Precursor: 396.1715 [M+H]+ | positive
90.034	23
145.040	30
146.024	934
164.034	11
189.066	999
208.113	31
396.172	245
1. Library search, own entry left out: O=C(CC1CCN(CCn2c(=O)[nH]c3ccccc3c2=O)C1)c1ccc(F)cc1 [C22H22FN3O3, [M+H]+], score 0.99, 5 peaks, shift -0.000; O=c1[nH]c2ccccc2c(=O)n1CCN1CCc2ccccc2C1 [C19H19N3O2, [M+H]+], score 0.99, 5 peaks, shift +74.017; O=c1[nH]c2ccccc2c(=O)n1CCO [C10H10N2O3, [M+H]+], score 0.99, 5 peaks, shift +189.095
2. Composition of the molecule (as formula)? C22H22FN3O3
3. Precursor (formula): C22H23FN3O3+
4. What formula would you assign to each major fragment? 208.113 C12H15FNO+; 189.066 C10H9N2O2+; 146.024 C8H4NO2+
5. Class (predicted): Organooxygen compounds / Carbonyl compounds
6. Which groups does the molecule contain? ketone, tertiary amine, benzene ring, piperidine, pyrimidine, aryl fluoride
7. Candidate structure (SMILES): O=C(c1ccc(F)cc1)C1CCN(CCn2c(=O)[nH]c3ccccc3c2=O)CC1
8. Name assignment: Ketanserin
9. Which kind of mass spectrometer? Orbitrap ID-X
10. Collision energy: NCE 20/45/60 merged
